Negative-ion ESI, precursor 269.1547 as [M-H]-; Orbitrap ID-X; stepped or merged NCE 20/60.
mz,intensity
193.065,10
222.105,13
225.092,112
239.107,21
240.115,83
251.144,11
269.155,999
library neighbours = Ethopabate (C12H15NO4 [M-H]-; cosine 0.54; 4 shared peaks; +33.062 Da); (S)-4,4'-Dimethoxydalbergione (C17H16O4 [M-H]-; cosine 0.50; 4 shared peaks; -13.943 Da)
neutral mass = 270.1620
formula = C18H22O2
precursor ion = C18H21O2-
groups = phenol, benzene ring
name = Tetrahydromagnolol
smiles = CCCc1ccc(O)c(-c2cc(CCC)ccc2O)c1
